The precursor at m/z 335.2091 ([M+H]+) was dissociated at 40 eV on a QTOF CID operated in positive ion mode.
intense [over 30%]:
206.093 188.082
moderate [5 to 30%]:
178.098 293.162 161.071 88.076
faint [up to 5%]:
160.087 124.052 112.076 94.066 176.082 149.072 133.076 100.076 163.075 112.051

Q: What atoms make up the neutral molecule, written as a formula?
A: C17H26N4O3
Q: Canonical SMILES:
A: CC1CN(c2nccnc2OC(C)C)CC1C(=O)N1CCOCC1
